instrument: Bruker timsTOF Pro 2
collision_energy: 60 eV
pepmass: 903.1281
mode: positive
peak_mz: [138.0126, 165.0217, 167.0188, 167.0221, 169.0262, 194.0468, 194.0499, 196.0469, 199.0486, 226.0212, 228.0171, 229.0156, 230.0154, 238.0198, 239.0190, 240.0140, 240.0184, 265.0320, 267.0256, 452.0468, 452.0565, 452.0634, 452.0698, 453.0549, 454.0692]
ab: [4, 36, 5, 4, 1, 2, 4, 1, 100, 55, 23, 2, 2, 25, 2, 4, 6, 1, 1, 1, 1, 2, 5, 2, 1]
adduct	[2M+H]+
neutral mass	451.0594
formula	C18H13ClF3N7S
smiles	Cn1c(SCc2nnnn2-c2ccc(C(F)(F)F)cc2)nnc1-c1ccccc1Cl
